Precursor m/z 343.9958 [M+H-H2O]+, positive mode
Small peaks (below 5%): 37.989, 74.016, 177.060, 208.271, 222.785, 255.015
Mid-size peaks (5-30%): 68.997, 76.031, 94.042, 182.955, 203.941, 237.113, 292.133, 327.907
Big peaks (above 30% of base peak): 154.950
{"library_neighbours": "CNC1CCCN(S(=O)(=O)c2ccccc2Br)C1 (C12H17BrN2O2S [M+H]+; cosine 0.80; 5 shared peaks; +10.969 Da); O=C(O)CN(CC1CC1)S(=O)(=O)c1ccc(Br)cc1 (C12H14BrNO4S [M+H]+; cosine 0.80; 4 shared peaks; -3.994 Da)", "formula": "C13H16BrNO4S", "fragments": "154.950 C6H4Br+, 94.042 C6H6O+, 76.031 C6H4+", "smiles": "O=C(O)CCC1CCCN1S(=O)(=O)c1ccccc1Br", "instrument": "Bruker timsTOF Pro 2", "collision_energy": "40 eV", "ccs": "161.4"}
